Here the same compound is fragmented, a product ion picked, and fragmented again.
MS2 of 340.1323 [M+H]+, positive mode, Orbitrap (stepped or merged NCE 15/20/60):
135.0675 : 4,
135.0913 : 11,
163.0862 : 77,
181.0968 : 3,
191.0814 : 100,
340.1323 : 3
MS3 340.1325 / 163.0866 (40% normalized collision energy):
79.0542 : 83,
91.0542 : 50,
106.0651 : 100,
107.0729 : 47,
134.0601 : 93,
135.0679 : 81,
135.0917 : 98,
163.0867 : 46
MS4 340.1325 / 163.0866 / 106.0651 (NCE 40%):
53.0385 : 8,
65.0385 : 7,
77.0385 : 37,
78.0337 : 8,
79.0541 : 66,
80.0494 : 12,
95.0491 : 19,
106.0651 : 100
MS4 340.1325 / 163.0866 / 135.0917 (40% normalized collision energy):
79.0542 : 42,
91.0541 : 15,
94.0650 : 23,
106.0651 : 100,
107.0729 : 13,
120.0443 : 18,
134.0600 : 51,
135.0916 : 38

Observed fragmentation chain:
C15H22N3O4S+, minus C6H11NO3S gives C9H11N2O+, minus C2H3NO gives C7H8N+
C15H22N3O4S+, minus C6H11NO3S gives C9H11N2O+, minus CO gives C8H11N2+
FORMULA: C15H21N3O4S
SMILES: n1(CC(=O)NC(CCSC)C(=O)O)nc2c(cc1=O)CCCC2
